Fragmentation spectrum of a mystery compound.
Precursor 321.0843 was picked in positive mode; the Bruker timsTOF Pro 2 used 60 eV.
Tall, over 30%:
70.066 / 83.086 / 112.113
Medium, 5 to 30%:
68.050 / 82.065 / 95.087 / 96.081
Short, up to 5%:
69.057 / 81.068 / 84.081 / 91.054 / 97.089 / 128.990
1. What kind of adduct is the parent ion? [M+H]+
2. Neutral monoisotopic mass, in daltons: 320.0762
3. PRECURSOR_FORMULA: C13H19ClFN2O2S+
4. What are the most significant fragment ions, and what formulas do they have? 112.113 C7H14N+, 96.081 C6H10N+, 83.086 C6H11+, 70.066 C4H8N+, 68.050 C4H6N+
5. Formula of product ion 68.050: C4H6N+
6. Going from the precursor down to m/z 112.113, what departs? C6H5ClFNO2S
7. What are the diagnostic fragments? 84.081 = tetrahydropyridinium (piperidine type)
8. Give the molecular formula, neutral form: C13H18ClFN2O2S
9. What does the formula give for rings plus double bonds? 5
10. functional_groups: secondary amine; sulfonamide; benzene ring; piperidine; aryl fluoride; aryl chloride
11. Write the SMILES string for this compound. CC1(C)CNCCC1NS(=O)(=O)c1cc(F)cc(Cl)c1
